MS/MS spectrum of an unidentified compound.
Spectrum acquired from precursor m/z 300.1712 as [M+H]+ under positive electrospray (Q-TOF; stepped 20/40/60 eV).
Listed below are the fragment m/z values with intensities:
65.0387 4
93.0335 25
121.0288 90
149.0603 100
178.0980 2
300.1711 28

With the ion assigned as [M+H]+, the free molecule has mass 300.1712 - 1.0073 = 299.1639.
Got 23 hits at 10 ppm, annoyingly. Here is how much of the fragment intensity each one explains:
C10H21N9S -0.5 ppm, 100%
C17H21N3O2 +1.8 ppm, 100%
C14H22FN3O3 -2.0 ppm, 100%
C15H26NO3P -3.7 ppm, 100%
C12H22ClN7 +4.7 ppm, 100%
Fragment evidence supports C17H21N3O2 and C10H21N9S equally; accepted formula C17H21N3O2 at +1.8 ppm with RDBE 9.
Annotated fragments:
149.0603 C9H9O2+, loss of C8H13N3
121.0288 C7H5O2+, loss of C10H17N3
93.0335 C6H5O+, loss of C11H17N3O
65.0387 C5H5+, loss of C12H17N3O2
Compound: CCOc1ccc(C(=O)N2CCCC(c3ccn[nH]3)C2)cc1; Formula: C17H21N3O2
Note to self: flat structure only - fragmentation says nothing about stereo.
